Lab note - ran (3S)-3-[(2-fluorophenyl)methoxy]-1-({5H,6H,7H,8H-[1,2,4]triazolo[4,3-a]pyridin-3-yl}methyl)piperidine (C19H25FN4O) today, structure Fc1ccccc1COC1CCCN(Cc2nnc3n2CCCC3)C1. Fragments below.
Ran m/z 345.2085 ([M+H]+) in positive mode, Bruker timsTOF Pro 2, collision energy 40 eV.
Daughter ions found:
96.0817 3 C6H10N+ / 98.0972 48 C6H12N+ / 109.0457 61 C7H6F+ / 112.0763 4 C6H10NO+ / 192.1191 5 C12H15FN+ / 222.1294 100 C13H17FNO+
